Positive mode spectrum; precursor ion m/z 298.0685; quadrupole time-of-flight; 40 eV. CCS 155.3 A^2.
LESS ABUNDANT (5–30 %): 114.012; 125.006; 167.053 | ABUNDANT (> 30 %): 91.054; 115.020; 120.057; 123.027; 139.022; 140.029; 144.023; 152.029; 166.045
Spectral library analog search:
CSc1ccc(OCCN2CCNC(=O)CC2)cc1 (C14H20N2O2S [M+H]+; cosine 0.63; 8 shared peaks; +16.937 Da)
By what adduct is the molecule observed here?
[M+H]+
Candidate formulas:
C12H15N3O2S2 (+2.2 ppm), C17H9F2NO2 (+3.7 ppm), C8H13ClFN5O4 (-9.4 ppm); 52 CHNOPSFCl formulas within 10 ppm
Determine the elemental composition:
C12H15N3O2S2
Write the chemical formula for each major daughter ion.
144.023 C4H6N3OS+, 139.022 C7H7OS+, 123.027 C7H7S+, 114.012 C3H4N3S+, 91.054 C7H7+
Annotated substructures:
thioether; benzene ring
What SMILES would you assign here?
CSc1ccc(OCCn2cnnc2S(C)=O)cc1
